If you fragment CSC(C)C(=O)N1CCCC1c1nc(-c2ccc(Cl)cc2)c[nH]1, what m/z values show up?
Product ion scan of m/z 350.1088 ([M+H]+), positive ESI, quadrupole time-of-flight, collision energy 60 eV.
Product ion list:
mz & Abundance & Ion \\
117.058 & 100 &  \\
125.016 & 12 &  \\
152.027 & 11 &  \\
179.038 & 13 & C9H8ClN2+ \\
181.077 & 10 & C12H9N2+ \\
195.092 & 16 & C13H11N2+ \\
196.099 & 9 & C13H12N2+ \\
216.045 & 30 &  \\
229.053 & 13 & C13H10ClN2+ \\
231.068 & 33 & C13H12ClN2+ \\
Collision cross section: 185.6
